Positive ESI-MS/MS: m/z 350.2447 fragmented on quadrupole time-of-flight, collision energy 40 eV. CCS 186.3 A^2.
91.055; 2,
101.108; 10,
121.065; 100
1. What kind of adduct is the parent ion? [M+H]+
2. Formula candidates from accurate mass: C16H32FN3O4 (-0.7 ppm), C19H31N3O3 (+2.5 ppm), C13H32N7O2P (+5.5 ppm), C24H31NO (-9.0 ppm), C16H33ClFN5 (-9.8 ppm); 17 CHNOPSFCl formulas within 10 ppm
3. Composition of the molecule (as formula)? C19H31N3O3
4. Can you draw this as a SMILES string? COc1ccc(COCC(=O)NCC(C)(C)N2CCN(C)CC2)cc1
